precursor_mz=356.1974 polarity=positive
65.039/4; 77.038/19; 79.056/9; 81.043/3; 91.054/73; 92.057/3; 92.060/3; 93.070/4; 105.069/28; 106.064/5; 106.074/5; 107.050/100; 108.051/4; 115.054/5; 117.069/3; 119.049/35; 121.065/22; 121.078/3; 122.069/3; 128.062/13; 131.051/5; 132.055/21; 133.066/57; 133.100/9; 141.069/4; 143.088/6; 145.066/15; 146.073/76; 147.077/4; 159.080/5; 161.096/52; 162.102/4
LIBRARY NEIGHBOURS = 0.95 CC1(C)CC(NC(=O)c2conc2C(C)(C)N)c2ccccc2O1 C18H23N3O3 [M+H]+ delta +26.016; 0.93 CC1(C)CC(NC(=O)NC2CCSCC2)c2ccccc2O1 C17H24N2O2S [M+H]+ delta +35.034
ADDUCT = [M+H]+
CANDIDATE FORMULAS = C20H25N3O3 (+1.5 ppm), C14H27F2N3O5 (-4.9 ppm), C10H23F6N7 (-5.0 ppm), C15H25F4N3O2 (+5.2 ppm), C12H30ClN7OS (-5.6 ppm); 45 CHNOPSFCl formulas within 10 ppm
FORMULA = C20H25N3O3
FRAGMENTS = 133.066 C9H9O+; 107.050 C7H7O+; 91.054 C7H7+
SMILES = CC1(C)CC(NC(=O)c2c[nH]nc2C2CCOCC2)c2ccccc2O1
INSTRUMENT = Bruker timsTOF Pro 2
COLLISION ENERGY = 60 eV
CCS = 190.3
